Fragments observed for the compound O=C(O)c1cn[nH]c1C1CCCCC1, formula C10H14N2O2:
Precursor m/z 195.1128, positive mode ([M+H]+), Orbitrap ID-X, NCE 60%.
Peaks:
≤ 5 %: [41.0384 [C3H5+] 42.0337 53.0383 [C4H5+] 80.0492 81.0444 [C4H5N2+] 83.0852 [C6H11+] 113.0342 [C4H5N2O2+] 121.0393 [C6H5N2O+]]
5–30 %: [69.0444 [C3H5N2+] 95.0237 [C4H3N2O+]]
> 30 %: [55.0540 [C4H7+]]
